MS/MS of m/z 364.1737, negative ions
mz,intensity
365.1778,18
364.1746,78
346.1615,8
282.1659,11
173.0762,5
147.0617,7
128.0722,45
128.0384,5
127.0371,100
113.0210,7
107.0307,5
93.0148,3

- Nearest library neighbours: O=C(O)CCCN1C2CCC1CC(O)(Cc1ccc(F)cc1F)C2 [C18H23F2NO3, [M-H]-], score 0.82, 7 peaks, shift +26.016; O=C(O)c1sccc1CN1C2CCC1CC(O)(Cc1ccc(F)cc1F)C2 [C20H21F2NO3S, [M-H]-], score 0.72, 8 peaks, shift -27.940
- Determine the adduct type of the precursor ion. [M-H]-
- What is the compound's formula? C20H25F2NO3
- Precursor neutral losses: H2O (water) to 346.1615
- Give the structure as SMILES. O=C(O)CC1(CN2C3CCC2CC(O)(Cc2ccc(F)cc2F)C3)CC1
- Which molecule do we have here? 2-[1-({3-[(2,4-difluorophenyl)methyl]-3-hydroxy-8-azabicyclo[3.2.1]octan-8-yl}methyl)cyclopropyl]acetic acid
- Instrument: Bruker timsTOF Pro 2
- Energy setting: 40 eV
- CCS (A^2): 183.7
